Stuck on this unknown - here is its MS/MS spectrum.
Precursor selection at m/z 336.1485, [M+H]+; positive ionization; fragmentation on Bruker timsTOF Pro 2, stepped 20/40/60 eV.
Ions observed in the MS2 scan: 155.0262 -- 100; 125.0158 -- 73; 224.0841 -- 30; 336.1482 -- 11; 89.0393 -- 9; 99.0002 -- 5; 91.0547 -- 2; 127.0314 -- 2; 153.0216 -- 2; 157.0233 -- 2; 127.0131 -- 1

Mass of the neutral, [M+H]+ basis: 336.1485 - 1.0073 = 335.1412 Da
Formula: C17H22ClN3O2, +3.5 ppm, RDBE 8 (one of 46 candidates at 10 ppm).
What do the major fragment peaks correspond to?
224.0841 C12H15ClNO+, loss of C5H8N2O
155.0262 C8H8ClO+, loss of C9H15N3O
125.0158 C7H6Cl+, loss of C10H17N3O2; chlorobenzyl
99.0002 C5H4Cl+, loss of C12H19N3O2
89.0393 C7H5+, loss of C10H18ClN3O2
Substructures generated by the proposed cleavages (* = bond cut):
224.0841 *C1CCCN1Cc1ccc(Cl)cc1OC
155.0262 *Cc1ccc(Cl)cc1OC
125.0158 *Cc1ccc(Cl)cc1*
Top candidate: 3-{1-[(4-chloro-2-methoxyphenyl)methyl]pyrrolidin-2-yl}-5-(propan-2-yl)-1,2,4-oxadiazole, C17H22ClN3O2, SMILES COc1cc(Cl)ccc1CN1CCCC1c1noc(C(C)C)n1
